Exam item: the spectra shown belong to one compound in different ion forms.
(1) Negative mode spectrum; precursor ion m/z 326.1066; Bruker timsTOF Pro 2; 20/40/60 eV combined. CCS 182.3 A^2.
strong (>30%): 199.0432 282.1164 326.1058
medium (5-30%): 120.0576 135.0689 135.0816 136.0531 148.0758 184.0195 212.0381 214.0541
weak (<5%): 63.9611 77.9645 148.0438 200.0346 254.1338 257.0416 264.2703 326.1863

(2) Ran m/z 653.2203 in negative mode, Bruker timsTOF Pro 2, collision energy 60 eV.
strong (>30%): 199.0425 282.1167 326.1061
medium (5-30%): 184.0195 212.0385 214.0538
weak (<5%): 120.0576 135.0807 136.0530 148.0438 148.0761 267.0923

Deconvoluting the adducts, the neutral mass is 327.1139 from 326.1066 as [M-H]-, 327.1138 from 653.2203 as [2M-H]-.
Formula: C15H21NO5S
Fragments: from the [M-H]- precursor, 282.1164 C14H20NO3S-, 214.0541 C9H12NO3S-, 212.0381 C9H10NO3S-, 199.0432 C9H11O3S-, 120.0576 C8H8O-
Smiles: COc1cc(C)c(S(=O)(=O)N2CCC(C(=O)O)CC2)cc1C
Name: 1-(4-methoxy-2,5-dimethylbenzenesulfonyl)piperidine-4-carboxylic acid
